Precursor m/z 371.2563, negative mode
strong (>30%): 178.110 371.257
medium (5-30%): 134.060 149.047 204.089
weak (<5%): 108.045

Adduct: [M-H]-
Candidate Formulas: C20H32N6O (-0.5 ppm), C17H33FN6O2 (-3.6 ppm), C18H37N4O2P (-4.9 ppm), C14H34F2N6O3 (-6.6 ppm); 20 CHNOPSFCl formulas within 10 ppm
Formula: C20H32N6O
Groups: secondary amine; urea; piperazine; pyrimidine
Smiles: CC(C)C1N(C(=O)Nc2cnc(N3CCNCC3)nc2)CC12CCCCC2
Instrument: Bruker timsTOF Pro 2
Collision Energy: 40 eV
Ccs: 205.7
